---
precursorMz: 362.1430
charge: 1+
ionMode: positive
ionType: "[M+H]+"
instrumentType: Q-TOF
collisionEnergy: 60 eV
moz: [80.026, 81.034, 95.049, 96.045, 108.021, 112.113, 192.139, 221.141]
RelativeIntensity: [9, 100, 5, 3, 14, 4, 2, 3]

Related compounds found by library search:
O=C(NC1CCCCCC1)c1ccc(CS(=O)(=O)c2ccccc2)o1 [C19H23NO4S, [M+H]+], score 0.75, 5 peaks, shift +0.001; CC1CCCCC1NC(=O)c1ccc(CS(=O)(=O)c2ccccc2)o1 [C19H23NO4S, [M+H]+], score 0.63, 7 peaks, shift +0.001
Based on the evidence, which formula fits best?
C19H23NO4S
Equivalents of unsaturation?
9
Which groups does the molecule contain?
amide; sulfone; benzene ring; furan; long alkyl chain
Structure, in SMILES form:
O=C(c1ccc(CS(=O)(=O)c2ccccc2)o1)N1CCCCCCC1
